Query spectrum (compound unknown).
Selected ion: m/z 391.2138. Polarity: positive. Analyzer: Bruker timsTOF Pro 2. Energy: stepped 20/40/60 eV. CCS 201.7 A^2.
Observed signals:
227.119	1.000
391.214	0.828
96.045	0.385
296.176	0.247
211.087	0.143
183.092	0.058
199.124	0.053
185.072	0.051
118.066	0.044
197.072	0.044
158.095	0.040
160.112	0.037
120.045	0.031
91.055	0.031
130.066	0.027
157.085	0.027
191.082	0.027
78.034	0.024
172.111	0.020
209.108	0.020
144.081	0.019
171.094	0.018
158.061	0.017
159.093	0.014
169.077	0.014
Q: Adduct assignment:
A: [M+H]+
Q: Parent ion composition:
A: C23H27N4O2+
Q: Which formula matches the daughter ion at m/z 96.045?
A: C5H6NO+
Q: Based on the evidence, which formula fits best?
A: C23H26N4O2
Q: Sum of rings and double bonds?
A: 13
Q: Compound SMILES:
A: Cc1ccc(-n2ncc(C(=O)N3CCC(Oc4cccnc4)C3)c2C(C)C)cc1
